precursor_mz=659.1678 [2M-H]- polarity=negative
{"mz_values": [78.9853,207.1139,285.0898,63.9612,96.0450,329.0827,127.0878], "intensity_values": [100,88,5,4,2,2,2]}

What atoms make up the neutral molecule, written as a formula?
C13H18N2O6S
Identify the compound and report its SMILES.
S(C)(=O)(=O)N1CCCCC1C(=O)NCc1ccc(C(=O)O)o1
Instrument:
Bruker timsTOF Pro 2
Which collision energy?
60 eV
CCS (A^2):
242.0
